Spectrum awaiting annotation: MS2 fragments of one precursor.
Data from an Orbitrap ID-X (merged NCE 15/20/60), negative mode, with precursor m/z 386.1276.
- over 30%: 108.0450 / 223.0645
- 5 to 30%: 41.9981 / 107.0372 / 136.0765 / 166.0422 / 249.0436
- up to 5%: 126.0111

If [M-H]- is correct, the neutral compound is 386.1276 + 1.0073 = 387.1349 Da.
Elemental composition C20H22ClN3O3 (-0.2 ppm, RDBE 11), picked from 56 formulas within 5 ppm.
Interpretation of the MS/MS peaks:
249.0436 C12H10ClN2O2-, loss of C8H11NO
223.0645 C11H12ClN2O-, loss of C9H9NO2
166.0422 C9H9ClN-, loss of C11H12N2O3
136.0765 C8H10NO-, loss of C12H11ClN2O2
126.0111 C6H5ClN-, loss of C14H16N2O3
108.0450 C6H6NO-, loss of C14H15ClN2O2
41.9981 CNO-, loss of C19H21ClN2O2; cyanate
Fragment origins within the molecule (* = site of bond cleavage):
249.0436 *C(=O)NCC1CC(=O)N(c2ccc(Cl)cc2)C1
223.0645 *NCC1CC(=O)N(c2ccc(Cl)cc2)C1
136.0765 *Nc1ccccc1OCC
126.0111 *N(*)c1ccc(Cl)cc1
With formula C20H22ClN3O3, the structure that explains the spectrum is CCOc1ccccc1NC(=O)NCC1CC(=O)N(c2ccc(Cl)cc2)C1.
